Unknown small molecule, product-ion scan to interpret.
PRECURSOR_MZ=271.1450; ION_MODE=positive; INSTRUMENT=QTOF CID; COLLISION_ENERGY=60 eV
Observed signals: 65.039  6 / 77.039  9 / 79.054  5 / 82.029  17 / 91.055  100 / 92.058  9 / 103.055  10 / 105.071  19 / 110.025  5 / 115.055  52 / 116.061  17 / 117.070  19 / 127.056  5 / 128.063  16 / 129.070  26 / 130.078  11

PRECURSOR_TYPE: [M+H]+
Uncharged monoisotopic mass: 270.1368
Which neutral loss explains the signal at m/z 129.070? C6H10N2O2
Any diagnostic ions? 91.055 = benzyl/tropylium, 77.039 = phenyl
Write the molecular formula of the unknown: C16H18N2O2
Title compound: N-(1-cyclopropyl-2-phenylethyl)-3-methyl-1,2-oxazole-5-carboxamide
Best-matching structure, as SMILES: c1c(C)noc1C(=O)NC(Cc1ccccc1)C1CC1
